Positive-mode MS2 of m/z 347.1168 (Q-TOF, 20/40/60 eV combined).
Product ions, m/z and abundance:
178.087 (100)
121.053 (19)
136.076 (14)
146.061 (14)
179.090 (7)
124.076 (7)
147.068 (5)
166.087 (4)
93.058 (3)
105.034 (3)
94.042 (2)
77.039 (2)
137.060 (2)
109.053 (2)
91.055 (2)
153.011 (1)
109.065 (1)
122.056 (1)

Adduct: [M+H]+
Fragments: 178.087 C10H12NO2+; 146.061 C9H8NO+; 136.076 C8H10NO+
Formula: C18H19ClN2O3
Rdbe: 10
Smiles: COc1ccc(CNC(=O)c2cccc(Cl)c2C)cc1NC(C)=O
